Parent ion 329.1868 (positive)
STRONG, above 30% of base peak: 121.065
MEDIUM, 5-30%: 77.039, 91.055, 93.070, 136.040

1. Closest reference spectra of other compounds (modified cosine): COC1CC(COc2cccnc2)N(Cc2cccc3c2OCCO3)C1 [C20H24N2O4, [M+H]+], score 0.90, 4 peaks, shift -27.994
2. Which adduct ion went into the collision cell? [M+H]+
3. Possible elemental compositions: C12H24N8OS (+0.4 ppm), C19H24N2O3 (+2.5 ppm), C11H29ClN6OS (-5.1 ppm), C9H28N8OS2 (-9.8 ppm); 39 CHNOPSFCl formulas within 10 ppm
4. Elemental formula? C19H24N2O3
5. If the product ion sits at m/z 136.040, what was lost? C12H19NO
6. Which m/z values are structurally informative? 91.055 = benzyl/tropylium; 77.039 = phenyl
7. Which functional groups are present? amide; benzene ring; pyridine
8. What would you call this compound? N-{[2-(butan-2-yloxy)-4-methylphenyl]methyl}-6-methyl-4-oxo-1,4-dihydropyridine-3-carboxamide
9. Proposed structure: CCC(C)Oc1cc(C)ccc1CNC(=O)c1c[nH]c(C)cc1=O
10. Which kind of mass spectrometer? Bruker timsTOF Pro 2
11. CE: 40 eV
12. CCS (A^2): 185.8
